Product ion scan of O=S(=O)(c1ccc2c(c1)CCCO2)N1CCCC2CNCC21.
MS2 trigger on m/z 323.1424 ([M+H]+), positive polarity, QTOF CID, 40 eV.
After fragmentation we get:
<pre>
133.0657  100 <C9H9O+>,
197.0273  93 <C9H9O3S+>,
96.0818  44 <C6H10N+>,
149.0607  43,
105.0708  31 <C8H9+>,
161.0718  29,
323.1437  25 <C16H23N2O3S+>,
125.1081  20 <C7H13N2+>,
95.0738  14 <C6H9N+>,
94.0660  8 <C6H8N+>,
84.0816  7 <C5H10N+>,
110.0969  6 <C7H12N+>,
181.0322  6 <C9H9O2S+>,
109.0896  6 <C7H11N+>,
108.0818  6 <C7H10N+>,
306.1167  6 <C16H20NO3S+>,
79.0555  5 <C6H7+>
</pre>
